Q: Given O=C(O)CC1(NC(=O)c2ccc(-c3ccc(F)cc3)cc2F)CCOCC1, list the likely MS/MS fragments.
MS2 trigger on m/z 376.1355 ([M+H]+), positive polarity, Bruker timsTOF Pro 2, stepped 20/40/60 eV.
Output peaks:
169.046 6
171.061 6
188.044 18 C12H6F2+
189.051 14 C12H7F2+
217.046 100 C13H7F2O+
234.074 80 C13H10F2NO+
358.125 12 C20H18F2NO3+
376.136 6 C20H20F2NO4+
CCS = 186.8
